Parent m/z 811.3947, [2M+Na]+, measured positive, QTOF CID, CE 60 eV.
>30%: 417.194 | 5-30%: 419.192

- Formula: C19H30N4O3S
